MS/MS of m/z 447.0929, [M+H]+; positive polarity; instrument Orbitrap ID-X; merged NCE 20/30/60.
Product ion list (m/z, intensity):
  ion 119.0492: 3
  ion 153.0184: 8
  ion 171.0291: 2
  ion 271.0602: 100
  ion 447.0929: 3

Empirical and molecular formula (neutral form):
C21H18O11
Natural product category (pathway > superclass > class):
Shikimates and Phenylpropanoids; Flavonoids
Detected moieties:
carboxylic acid, phenol, alcohol, glycoside, benzene ring
Candidate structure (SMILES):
O1C(Oc2cc(O)c3c(=O)cc(-c4ccc(O)cc4)oc3c2)C(O)C(O)C(O)C1C(=O)O
Which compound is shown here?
apigenin-7-O-glucuronide
Which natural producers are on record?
Tanacetum parthenium, Scutellaria baicalensis and 61 more
